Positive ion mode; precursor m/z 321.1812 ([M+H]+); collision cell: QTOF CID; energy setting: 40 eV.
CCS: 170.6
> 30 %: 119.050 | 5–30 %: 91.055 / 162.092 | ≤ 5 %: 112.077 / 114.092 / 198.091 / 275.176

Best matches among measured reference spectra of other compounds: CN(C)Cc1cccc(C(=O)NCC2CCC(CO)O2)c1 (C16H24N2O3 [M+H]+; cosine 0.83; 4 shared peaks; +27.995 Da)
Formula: C17H24N2O4
Determine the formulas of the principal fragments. 162.092 C10H12NO+, 119.050 C8H7O+, 91.055 C7H7+
Annotation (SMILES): C1CCC(COC)(C(=O)O)N1Cc1cccc(C(=O)N(C)C)c1
Can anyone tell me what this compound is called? 1-{[3-(dimethylcarbamoyl)phenyl]methyl}-2-(methoxymethyl)pyrrolidine-2-carboxylic acid
